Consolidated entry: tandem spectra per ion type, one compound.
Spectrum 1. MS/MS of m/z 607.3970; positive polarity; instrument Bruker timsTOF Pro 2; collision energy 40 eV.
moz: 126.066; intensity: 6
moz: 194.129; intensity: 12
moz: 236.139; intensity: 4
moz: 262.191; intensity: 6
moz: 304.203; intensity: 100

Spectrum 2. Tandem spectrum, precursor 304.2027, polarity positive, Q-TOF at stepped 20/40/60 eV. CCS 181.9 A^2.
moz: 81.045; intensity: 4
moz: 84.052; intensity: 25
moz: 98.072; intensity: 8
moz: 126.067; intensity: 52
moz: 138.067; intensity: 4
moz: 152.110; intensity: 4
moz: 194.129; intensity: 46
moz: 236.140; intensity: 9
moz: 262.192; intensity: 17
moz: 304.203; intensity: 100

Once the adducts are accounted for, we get 303.1949 from 607.3970 as [2M+H]+, 303.1954 from 304.2027 as [M+H]+.
{"formula": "C17H25N3O2", "fragments": "from the [2M+H]+ precursor, 304.203 C17H26N3O2+; 262.191 C15H24N3O+; 236.139 C12H18N3O2+; 194.129 C10H16N3O+; 126.066 C5H8N3O+", "smiles": "O=C1CC(c2noc(CCC3CCC3)n2)CN1CC1CCC1"}
